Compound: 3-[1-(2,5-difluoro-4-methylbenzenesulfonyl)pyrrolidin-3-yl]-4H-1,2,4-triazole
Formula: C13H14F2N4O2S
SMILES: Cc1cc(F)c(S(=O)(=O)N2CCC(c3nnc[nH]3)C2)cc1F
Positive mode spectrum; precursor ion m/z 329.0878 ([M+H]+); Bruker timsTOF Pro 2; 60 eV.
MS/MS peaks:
+++ (>30%) at m/z 127.036 [C7H5F2+]	110.062	96.057.
++ (5-30%) at m/z 137.083	115.036 [C6H5F2+]	107.030	101.021	83.049	68.051 [C4H6N+].
+ (<5%) at m/z 143.031	109.052	108.056	95.030	93.046	82.041	70.041 [C2H4N3+].
CCS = 171.7
